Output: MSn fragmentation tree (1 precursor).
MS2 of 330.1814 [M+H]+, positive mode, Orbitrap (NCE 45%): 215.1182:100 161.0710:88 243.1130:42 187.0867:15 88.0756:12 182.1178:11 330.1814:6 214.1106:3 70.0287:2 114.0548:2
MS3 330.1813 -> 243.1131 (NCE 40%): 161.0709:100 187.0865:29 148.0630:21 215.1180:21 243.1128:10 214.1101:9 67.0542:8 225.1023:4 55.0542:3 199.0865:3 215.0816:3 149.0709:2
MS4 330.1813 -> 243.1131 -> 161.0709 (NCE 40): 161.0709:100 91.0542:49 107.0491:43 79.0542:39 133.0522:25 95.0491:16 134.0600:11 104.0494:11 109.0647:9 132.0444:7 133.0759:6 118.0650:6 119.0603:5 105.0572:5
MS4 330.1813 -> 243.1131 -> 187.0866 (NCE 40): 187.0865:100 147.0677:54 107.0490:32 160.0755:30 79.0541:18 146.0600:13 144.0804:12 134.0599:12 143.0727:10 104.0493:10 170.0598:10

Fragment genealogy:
C18H24N3O3+ -(C4H9NO)-> C14H15N2O2+ -(C5H6O)-> C9H9N2O+
C18H24N3O3+ -(C4H9NO)-> C14H15N2O2+ -(C3H4O)-> C11H11N2O+
Question: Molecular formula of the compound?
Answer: C18H23N3O3
Question: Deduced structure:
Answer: Cc1ccc2oc(N3CCC(C(=O)N4CCOCC4)CC3)nc2c1
